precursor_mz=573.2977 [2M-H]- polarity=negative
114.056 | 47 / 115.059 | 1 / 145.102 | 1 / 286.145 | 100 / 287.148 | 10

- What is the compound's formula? C17H21NO3
- Peak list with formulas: 286.145 C17H20NO3-; 114.056 C5H8NO2-
- From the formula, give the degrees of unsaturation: 8
- So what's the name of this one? 1-[2-(5,6,7,8-tetrahydronaphthalen-2-yl)acetyl]pyrrolidine-3-carboxylic acid
- What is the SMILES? O=C(O)C1CCN(C(=O)Cc2ccc3c(c2)CCCC3)C1
- Instrument: Bruker timsTOF Pro 2
- Collision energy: stepped 20/40/60 eV
- CCS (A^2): 233.7
